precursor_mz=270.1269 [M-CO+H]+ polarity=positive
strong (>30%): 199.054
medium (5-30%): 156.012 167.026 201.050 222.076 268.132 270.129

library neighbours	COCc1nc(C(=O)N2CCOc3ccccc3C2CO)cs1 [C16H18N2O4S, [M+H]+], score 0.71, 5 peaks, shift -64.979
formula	C13H19N3O3S
smiles	COCc1nc(C(=O)N2CCNC(=O)C2C(C)C)cs1
instrument	Bruker timsTOF Pro 2
collision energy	20 eV
